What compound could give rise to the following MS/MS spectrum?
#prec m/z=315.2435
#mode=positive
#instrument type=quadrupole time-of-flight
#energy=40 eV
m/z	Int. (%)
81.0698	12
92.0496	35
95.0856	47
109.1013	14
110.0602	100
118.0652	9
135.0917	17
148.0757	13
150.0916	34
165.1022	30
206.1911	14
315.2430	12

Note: [M+H]+ assumed; M = 315.2435 - 1.0073 = 314.2362 Da.
10 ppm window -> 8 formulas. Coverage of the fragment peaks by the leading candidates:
C20H30N2O +1.3 ppm, 96%
C17H31FN2O2 -2.3 ppm, 57%
C17H34N2OS -9.4 ppm, 53%
C20H30N2O accounts for the largest share of fragment intensity and is selected (+1.3 ppm, RDBE 7).
Assign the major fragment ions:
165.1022 C9H13N2O+, loss of C11H18
150.0916 C9H12NO+, loss of C11H19N
135.0917 C8H11N2+, loss of C12H20O
110.0602 C6H8NO+, loss of C14H23N
109.1013 C8H13+, loss of C12H18N2O
95.0856 C7H11+, loss of C13H20N2O
92.0496 C6H6N+, loss of C14H25NO
Result: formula C20H30N2O, SMILES c1cncc(C2OCCC2NC2CCC3(CCCCC3)CC2)c1
Stereo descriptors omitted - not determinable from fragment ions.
